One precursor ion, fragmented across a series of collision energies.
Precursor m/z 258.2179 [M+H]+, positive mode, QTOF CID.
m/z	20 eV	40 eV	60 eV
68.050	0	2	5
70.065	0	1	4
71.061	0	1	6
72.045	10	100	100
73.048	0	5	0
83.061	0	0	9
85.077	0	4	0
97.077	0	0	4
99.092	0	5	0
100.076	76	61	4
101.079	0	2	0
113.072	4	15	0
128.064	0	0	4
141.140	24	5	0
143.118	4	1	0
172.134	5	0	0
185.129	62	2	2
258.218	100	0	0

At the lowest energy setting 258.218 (C13H28N3O2+) is the base peak; at the highest, 72.045 (C3H6NO+) is.
Which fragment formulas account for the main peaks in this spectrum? 185.129 C9H17N2O2+; 141.140 C8H17N2+; 113.072 C5H9N2O+; 100.076 C5H10NO+; 72.045 C3H6NO+. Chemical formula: C13H27N3O2. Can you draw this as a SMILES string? CCC(CO)N1CCN(C(=O)N(CC)CC)CC1.
